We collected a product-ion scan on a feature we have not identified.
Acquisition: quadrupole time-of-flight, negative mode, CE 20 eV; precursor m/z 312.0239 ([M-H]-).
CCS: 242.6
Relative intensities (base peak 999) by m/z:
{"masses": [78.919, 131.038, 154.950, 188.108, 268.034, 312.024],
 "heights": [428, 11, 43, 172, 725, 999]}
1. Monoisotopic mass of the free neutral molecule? 313.0314
2. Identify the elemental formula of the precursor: C13H15BrNO3-
3. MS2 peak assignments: 268.034 C12H15BrNO-, 188.108 C12H14NO-, 154.950 C6H4Br-, 78.919 Br-
4. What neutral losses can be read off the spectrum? CO2 (carbon dioxide) to 268.034
5. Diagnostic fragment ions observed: 78.919 = bromide
6. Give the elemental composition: C13H16BrNO3
7. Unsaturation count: 6
8. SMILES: CC(C)CC(NC(=O)c1cccc(Br)c1)C(=O)O
